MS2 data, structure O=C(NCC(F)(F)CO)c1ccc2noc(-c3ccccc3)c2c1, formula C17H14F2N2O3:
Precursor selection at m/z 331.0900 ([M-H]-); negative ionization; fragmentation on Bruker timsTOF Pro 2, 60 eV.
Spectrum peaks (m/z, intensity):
m/e | relative abundance
:-: | :-:
153.034 | 0.45
164.047 | 0.04
164.051 | 0.10
165.057 | 0.16
165.061 | 0.04
166.066 | 0.07
189.056 | 0.03
191.062 | 0.05
192.046 | 0.19
193.054 | 0.83
194.062 | 0.85
218.049 | 0.02
218.062 | 0.04
219.057 | 1.00
232.063 | 0.07
233.072 | 0.14
243.057 | 0.14
247.052 | 0.09
261.067 | 0.12
271.055 | 0.06
Collision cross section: 177.9
